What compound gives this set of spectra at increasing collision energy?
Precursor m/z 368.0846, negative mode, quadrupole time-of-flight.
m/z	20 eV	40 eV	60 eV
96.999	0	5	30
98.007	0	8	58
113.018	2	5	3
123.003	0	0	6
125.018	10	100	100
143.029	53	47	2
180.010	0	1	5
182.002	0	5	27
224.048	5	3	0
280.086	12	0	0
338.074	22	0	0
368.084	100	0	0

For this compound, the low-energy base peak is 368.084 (C16H19ClN3O3S-) and the high-energy base peak is 125.018 (C5H5N2S-).
ADDUCT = [M-H]-
FORMULA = C16H20ClN3O3S
SMILES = COc1cc(Cl)c(C)cc1NC(=O)C(C)Sc1ncc(CO)n1C
